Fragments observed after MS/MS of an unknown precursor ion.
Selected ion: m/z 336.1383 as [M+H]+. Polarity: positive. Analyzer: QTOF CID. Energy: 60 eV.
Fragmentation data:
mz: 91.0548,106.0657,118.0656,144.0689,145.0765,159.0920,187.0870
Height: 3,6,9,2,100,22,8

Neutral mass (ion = [M+H]+): 336.1383 - 1.0073 = 335.1310 Da.
59 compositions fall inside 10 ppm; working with C16H21N3O3S (+2.0 ppm; RDBE 8).
Taking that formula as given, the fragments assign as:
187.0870 C11H11N2O+, loss of C5H11NO2S
159.0920 C10H11N2+, loss of C6H11NO3S
145.0765 C9H9N2+, loss of C7H13NO3S
106.0657 C7H8N+, loss of C9H14N2O3S
The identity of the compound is Cc1cccc2[nH]c(CCC(=O)NCC3CCCS3(=O)=O)nc12, formula C16H21N3O3S.
